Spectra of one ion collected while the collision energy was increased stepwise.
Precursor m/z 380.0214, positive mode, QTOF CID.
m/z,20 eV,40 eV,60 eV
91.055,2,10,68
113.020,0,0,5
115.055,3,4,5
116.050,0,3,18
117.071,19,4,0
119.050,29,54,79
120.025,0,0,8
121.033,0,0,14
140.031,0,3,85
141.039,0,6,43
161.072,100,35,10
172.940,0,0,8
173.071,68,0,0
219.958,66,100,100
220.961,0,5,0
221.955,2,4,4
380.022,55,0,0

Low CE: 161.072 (C9H9N2O+) most intense. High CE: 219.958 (C7H5BrF2N+) most intense.
Adduct: [M+H]+
Formula: C16H12BrF2N3O
Smiles: Cc1ccccc1-c1nnc(CNc2c(F)cc(F)cc2Br)o1
